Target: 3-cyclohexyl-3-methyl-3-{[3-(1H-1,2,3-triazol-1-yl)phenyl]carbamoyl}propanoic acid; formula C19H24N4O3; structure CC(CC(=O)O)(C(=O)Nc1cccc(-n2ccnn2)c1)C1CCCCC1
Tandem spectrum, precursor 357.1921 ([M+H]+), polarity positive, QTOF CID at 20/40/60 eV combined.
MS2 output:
81.0713	4	C6H9+
92.0506	5	C6H6N+
93.0579	3	C6H7N+
104.0503	3	C7H6N+
107.0864	4	C8H11+
109.1021	26	C8H13+
116.0503	8
131.0613	4
133.0732	26
160.0748	51	C10H10NO+
161.0824	33	C8H9N4+
175.0862	4
187.0628	11	C9H7N4O+
201.0802	15
241.0728	7	C12H9N4O2+
283.1819	22
311.1879	61	C18H23N4O+
339.1831	38	C19H23N4O2+
357.1930	100	C19H25N4O3+
